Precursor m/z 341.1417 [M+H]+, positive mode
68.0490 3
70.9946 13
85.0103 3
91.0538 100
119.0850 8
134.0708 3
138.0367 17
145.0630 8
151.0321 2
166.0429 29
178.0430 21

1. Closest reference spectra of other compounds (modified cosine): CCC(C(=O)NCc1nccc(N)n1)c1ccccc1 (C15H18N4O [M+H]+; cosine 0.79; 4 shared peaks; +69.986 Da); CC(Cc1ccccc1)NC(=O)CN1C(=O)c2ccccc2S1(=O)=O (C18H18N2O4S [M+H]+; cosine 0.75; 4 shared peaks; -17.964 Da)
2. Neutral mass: 340.1358
3. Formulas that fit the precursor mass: C19H21N2O2P (+1.1 ppm), C10H19ClF2N8O (+1.7 ppm), C18H20N4OS (-4.0 ppm), C18H26ClO2P (-4.3 ppm); 32 CHNOPSFCl formulas within 5 ppm
4. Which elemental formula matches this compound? C18H20N4OS
5. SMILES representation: c1cccc(C(CC)C(=O)NCCc2csc(-n3cccn3)n2)c1
6. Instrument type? Orbitrap ID-X
7. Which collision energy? 60% (normalized)
